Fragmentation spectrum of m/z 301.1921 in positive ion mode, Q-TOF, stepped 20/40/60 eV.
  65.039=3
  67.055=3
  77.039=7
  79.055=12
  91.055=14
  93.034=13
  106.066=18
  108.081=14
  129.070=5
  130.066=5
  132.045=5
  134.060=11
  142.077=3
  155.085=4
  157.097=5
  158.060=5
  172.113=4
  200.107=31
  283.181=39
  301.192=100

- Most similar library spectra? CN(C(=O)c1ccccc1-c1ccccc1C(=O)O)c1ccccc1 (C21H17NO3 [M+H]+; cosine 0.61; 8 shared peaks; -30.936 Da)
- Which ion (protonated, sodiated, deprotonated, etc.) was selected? [M+H]+
- Molecule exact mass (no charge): 300.1838
- Which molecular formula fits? C18H24N2O2
- Losses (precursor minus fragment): H2O (water) to 283.181
- Do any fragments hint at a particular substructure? 91.055 = benzyl/tropylium, 77.039 = phenyl
- Translate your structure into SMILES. O=C(Nc1cccc(CN2CCC(O)CC2)c1)C1CC=CC1
